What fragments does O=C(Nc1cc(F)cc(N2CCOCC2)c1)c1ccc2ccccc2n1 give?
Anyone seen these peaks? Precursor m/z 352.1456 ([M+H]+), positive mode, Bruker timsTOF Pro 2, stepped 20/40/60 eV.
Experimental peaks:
strong (>30%): 128.050 [C9H6N+] 352.146 [C20H19FN3O2+]
medium (5-30%): 156.045 334.135 [C20H17FN3O+]
weak (<5%): 101.039 130.063 158.061 179.062 [C9H8FN2O+] 180.082 [C10H11FNO+]
